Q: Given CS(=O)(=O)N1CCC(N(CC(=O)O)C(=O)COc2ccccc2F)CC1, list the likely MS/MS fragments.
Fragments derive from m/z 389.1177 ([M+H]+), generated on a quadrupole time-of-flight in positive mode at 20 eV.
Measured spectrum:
strong (>30%): 162.0591
medium (5-30%): 84.0806 108.0120 160.0437 164.0553 228.0670 249.0909 389.1179
weak (<5%): 182.0614 210.0575
Collision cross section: 188.3
